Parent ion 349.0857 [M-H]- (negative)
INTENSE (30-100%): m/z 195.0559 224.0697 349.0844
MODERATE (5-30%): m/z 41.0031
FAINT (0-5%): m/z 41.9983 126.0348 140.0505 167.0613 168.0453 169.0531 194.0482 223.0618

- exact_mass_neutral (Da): 350.0934
- From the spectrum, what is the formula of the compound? C19H15ClN4O
- Fragment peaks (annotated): 224.0697 C12H8N4O-, 223.0618 C12H7N4O-, 195.0559 C12H7N2O-
- rdbe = 14
- Best-matching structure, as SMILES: Nc1n[nH]c2cc(-c3ccc(=O)n(Cc4cccc(Cl)c4)c3)ccc12
- Instrument: Orbitrap ID-X, MSn scans merged into one pseudo-MS2
- Energy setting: NCE 20/30/40/45/60 merged
